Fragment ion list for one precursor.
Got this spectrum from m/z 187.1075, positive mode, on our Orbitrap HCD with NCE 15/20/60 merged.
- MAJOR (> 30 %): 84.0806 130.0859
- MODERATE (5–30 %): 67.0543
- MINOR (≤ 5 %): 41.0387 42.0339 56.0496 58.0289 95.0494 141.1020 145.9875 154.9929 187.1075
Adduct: [M+H]+
Formula: C8H14N2O3
Rdbe: 3
Groups: carboxylic acid, urea
Smiles: CNC(=O)NC1(C(=O)O)CCCC1
Name: 1-[(methylcarbamoyl)amino]cyclopentane-1-carboxylic acid
